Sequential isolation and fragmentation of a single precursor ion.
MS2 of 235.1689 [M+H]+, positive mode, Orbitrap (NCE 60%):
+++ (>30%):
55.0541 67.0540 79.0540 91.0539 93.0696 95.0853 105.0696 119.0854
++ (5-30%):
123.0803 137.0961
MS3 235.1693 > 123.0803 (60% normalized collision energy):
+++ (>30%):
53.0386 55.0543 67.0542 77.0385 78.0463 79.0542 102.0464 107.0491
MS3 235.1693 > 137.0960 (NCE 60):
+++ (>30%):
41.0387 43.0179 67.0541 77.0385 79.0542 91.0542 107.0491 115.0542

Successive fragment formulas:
C15H23O2+ -(C7H12O)-> C8H11O+
C15H23O2+ -(C6H10O)-> C9H13O+
Molecular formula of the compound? C15H22O2. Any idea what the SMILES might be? CC1CCC2C(C(=O)O)=CC3CC(C)(C)CC132.
